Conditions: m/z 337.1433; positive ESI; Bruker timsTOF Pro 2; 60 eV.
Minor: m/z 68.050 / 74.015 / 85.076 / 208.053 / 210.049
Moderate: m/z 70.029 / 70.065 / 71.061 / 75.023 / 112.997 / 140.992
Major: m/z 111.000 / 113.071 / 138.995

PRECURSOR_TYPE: [M+H]+
Suggest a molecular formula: C16H21ClN4O2
Annotated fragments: 138.995 C7H4ClO+; 113.071 C5H9N2O+; 111.000 C6H4Cl+; 75.023 C6H3+; 74.015 C6H2+; 71.061 C3H7N2+; 70.065 C4H8N+; 70.029 C3H4NO+
Rings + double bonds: 8
Report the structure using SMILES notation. O=C1NCCN1CCN1CCN(C(=O)c2ccccc2Cl)CC1
